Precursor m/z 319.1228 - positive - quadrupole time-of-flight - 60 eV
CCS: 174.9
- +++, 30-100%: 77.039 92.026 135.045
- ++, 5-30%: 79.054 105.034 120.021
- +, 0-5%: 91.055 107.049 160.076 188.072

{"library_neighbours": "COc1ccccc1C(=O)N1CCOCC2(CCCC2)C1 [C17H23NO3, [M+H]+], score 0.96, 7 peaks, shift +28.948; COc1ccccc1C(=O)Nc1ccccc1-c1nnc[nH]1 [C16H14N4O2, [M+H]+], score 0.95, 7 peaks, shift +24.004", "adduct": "[M+H]+", "neutral_mass": "318.1150", "candidate_formulas": "C15H18N4O2S (+1.5 ppm), C12H24F2O3S2 (+6.4 ppm), C7H17ClF2N8O2 (+7.6 ppm); 60 CHNOPSFCl formulas within 10 ppm", "formula": "C15H18N4O2S", "diagnostic_ions": "135.045 = methylenedioxybenzyl or methoxybenzoyl; 105.034 = benzoyl; 77.039 = phenyl", "smiles": "COc1ccccc1C(=O)N1CCN(c2nc(C)ns2)CC1"}
